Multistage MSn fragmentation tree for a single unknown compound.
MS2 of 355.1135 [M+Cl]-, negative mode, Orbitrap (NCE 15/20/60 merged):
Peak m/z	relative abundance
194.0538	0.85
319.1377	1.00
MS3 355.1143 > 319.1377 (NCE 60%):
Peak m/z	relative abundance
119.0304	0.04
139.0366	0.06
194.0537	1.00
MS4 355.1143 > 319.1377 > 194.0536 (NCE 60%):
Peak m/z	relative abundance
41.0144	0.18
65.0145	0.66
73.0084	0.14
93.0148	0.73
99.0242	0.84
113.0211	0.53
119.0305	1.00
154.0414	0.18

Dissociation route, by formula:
C16H18ClF2N4O- -(ClH)-> C16H17F2N4O- -(C7H11NO)-> C9H6F2N3-
- Neutral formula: C16H18F2N4O
- 2D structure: O=C(CCC1CCNC1)Nc1cc(-c2cc(F)cc(F)c2)[nH]n1
